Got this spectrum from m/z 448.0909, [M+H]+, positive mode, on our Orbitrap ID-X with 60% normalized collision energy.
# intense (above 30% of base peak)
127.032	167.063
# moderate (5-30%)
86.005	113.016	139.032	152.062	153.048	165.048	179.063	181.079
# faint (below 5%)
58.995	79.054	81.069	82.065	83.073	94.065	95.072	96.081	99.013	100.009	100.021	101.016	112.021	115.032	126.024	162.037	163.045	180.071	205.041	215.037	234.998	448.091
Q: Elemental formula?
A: C21H22ClN3O2S2
Q: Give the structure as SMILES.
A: O=S(=O)(NCC1CCCN(c2nccs2)C1)c1cccc(-c2ccc(Cl)cc2)c1
